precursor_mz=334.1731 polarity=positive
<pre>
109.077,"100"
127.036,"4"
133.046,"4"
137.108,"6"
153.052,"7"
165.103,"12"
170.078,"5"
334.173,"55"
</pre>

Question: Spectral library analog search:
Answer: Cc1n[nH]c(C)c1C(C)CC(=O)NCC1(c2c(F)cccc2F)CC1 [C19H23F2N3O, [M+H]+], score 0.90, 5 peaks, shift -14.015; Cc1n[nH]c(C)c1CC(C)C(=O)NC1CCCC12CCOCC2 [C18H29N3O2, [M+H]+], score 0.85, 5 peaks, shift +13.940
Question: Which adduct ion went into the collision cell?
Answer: [M+H]+
Question: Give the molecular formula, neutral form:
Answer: C18H21F2N3O
Question: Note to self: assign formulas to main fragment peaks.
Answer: 170.078 C9H10F2N+, 165.103 C9H13N2O+, 153.052 C9H7F2+, 127.036 C7H5F2+
Question: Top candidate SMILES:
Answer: Cc1n[nH]c(C)c1CC(C)C(=O)NC1CC1c1ccc(F)cc1F
Question: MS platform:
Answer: Bruker timsTOF Pro 2
Question: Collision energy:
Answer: 20/40/60 eV combined
Question: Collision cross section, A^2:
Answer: 182.6
